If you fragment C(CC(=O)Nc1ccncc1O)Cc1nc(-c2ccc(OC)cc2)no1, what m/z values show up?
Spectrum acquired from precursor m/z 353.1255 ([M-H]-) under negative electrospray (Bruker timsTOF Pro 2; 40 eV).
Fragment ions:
Big peaks, over 30%: 109.0398
Mid-size peaks, 5 to 30%: 135.0213
Small peaks, up to 5%: 163.0508
Collision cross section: 201.5
